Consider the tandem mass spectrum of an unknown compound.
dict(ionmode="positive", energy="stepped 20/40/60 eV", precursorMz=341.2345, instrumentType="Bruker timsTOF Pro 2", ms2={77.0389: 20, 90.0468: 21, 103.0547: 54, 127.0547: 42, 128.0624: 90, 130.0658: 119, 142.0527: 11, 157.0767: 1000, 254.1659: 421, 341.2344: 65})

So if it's [M+H]+, the molecule itself is 341.2345 - 1.0073 = 340.2272 Da.
Neutral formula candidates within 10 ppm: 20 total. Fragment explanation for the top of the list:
C20H28N4O +2.7 ppm, 100%
C15H28F4N4 +6.5 ppm, 25%
C13H25FN10 +7.2 ppm, 41%
C20H28N4O was retained as the molecular formula: +2.7 ppm, RDBE 9, best fragment agreement.
Explaining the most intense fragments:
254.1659 C16H20N3+, loss of morpholine (C4H9NO)
157.0767 C10H9N2+, loss of C10H20N2O
130.0658 C9H8N+, loss of C11H21N3O
128.0624 C10H8+, loss of C10H21N4O
103.0547 C8H7+, loss of C12H22N4O
The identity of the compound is c1cnn(-c2ccc(CN3CCC(CN4CCOCC4)CC3)cc2)c1, formula C20H28N4O.
